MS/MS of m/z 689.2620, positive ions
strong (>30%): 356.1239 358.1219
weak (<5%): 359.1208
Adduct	[2M+Na]+
Formula	C16H20ClN5O
Instrument	Bruker timsTOF Pro 2
Collision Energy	stepped 20/40/60 eV
Ccs	288.3
